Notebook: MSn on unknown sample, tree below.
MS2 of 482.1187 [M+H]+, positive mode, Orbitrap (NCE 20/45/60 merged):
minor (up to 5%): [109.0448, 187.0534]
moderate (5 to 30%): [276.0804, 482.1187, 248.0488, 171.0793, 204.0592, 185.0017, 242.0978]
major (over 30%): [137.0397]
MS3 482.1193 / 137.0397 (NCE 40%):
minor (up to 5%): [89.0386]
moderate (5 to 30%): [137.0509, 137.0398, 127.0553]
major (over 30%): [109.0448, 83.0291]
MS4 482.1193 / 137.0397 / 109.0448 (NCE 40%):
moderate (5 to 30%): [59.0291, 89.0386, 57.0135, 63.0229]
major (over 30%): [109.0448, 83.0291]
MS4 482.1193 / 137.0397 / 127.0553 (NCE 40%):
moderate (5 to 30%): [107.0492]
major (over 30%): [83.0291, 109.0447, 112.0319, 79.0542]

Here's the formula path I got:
C24H21FN3O5S+, minus C16H15N3O4S gives C8H6FO+, minus CO gives C7H6F+
FORMULA: C24H20FN3O5S
SMILES: CCOC(=O)c1sc(N2C(=O)C(=O)C(=C(O)c3ccc(C)c(F)c3)C2c2cccnc2)nc1C
